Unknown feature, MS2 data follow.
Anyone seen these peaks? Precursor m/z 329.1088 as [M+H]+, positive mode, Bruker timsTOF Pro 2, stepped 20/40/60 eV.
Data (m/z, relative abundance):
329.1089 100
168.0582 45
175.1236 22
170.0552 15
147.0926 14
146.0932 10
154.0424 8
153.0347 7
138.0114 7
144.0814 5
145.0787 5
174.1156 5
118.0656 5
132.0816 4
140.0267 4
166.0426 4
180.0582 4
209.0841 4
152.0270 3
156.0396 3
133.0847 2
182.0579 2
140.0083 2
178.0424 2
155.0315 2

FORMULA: C15H21ClN2O2S
SMILES: CC1(S(=O)(=O)N2CCCN(c3ccccc3Cl)CC2)CC1
